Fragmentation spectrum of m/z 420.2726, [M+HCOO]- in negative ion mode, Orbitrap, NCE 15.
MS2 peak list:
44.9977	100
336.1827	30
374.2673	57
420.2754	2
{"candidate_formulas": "C19H33N7O (-0.7 ppm), C21H36F3NO (-1.3 ppm), C18H37N3O5 (+2.9 ppm); 8 CHNOPSFCl formulas within 5 ppm", "formula": "C19H33N7O", "smiles": "CC(C)N1CCN(C2CCN(C(=O)NC3CCc4ncnn4C3)CC2)CC1"}
